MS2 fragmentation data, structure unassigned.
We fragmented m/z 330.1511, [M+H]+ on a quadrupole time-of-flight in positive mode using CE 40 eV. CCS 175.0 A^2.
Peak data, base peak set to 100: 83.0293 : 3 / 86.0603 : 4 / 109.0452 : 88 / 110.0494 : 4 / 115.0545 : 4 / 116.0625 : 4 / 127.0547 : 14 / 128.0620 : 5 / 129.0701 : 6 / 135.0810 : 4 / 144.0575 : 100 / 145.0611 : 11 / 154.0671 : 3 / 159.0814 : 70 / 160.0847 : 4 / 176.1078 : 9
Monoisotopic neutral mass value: 329.1427. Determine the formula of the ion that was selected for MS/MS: C19H21FNO3+. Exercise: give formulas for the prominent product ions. 144.0575 C10H8O+, 135.0810 C9H11O+, 129.0701 C10H9+, 127.0547 C10H7+, 109.0452 C7H6F+. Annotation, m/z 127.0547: C10H7+. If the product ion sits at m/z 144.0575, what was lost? C9H13FNO2. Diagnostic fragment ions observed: 109.0452 = fluorobenzyl. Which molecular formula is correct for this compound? C19H20FNO3. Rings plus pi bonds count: 10. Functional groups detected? amide, alcohol, methoxy, benzene ring, pyrrolidine, aryl fluoride. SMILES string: COc1cccc(C2CC(O)CN2C(=O)Cc2ccccc2F)c1. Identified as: 2-(2-fluorophenyl)-1-[4-hydroxy-2-(3-methoxyphenyl)pyrrolidin-1-yl]ethan-1-one.
